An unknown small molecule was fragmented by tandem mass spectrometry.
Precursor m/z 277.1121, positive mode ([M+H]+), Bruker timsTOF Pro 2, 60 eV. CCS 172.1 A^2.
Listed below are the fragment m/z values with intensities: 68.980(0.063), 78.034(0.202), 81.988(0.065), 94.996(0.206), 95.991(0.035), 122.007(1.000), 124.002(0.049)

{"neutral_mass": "276.1045", "precursor_ion": "C13H17N4OS+", "fragments": "122.007 C6H4NS+, 94.996 C5H3S+, 81.988 C4H2S+", "formula": "C13H16N4OS", "smiles": "CC(C)(C)Cc1nnc(NCc2cc(C#N)cs2)o1"}
